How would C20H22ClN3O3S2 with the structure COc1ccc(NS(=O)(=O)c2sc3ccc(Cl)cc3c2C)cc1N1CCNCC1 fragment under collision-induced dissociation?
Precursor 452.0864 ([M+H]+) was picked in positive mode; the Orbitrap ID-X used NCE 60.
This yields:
192.113:100 C10H14N3O+; 149.071:74 C8H9N2O+; 137.071:17 C7H9N2O+; 165.102:17 C9H13N2O+; 150.079:12; 58.065:10 C3H8N+; 163.087:10 C9H11N2O+; 56.049:8 C3H6N+; 164.095:8; 135.055:6 C7H7N2O+; 136.076:6 C8H10NO+; 148.063:5; 175.087:5 C10H11N2O+; 207.137:4; 151.087:4 C8H11N2O+; 147.092:4 C9H11N2+; 85.076:4 C4H9N2+; 108.044:4; 122.060:3 C7H8NO+; 71.060:3 C3H7N2+
